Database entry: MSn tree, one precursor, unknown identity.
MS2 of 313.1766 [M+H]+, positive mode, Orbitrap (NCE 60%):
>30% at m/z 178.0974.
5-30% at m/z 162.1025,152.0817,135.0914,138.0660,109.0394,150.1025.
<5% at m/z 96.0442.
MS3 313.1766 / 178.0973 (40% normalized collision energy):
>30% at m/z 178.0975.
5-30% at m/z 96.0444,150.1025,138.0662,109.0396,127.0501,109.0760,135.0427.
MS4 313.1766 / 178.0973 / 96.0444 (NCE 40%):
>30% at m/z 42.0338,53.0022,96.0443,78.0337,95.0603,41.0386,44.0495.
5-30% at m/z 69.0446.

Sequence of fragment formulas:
C16H21N6O+, minus C7H9N3 gives C9H12N3O+
FORMULA: C16H20N6O
SMILES: COc1ccnc(N2CCN(c3cc(C4CC4)ncn3)CC2)n1
